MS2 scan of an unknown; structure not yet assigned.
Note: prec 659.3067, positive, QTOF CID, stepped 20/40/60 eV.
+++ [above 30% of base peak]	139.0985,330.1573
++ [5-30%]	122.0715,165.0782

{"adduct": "[2M+H]+", "formula": "C16H19N5O3", "smiles": "O=C(NCc1nnc2n1CCC2)NCC1COc2ccccc2O1"}
